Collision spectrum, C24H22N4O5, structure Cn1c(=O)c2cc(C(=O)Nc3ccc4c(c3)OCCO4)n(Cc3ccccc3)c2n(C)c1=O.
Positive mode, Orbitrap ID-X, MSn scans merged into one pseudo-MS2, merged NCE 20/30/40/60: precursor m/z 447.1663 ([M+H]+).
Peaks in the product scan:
strong (>30%): 91.054 [C7H7+] 242.117 270.124 [C15H16N3O2+] 447.166 [C24H23N4O5+]
medium (5-30%): 65.038 [C5H5+] 95.036 [C5H5NO+] 105.069 107.060 134.071 [C7H8N3+] 135.055 151.062 164.070 [C9H10NO2+] 192.077 [C9H10N3O2+] 206.056 [C9H8N3O3+] 224.066 295.119 [C16H15N4O2+]
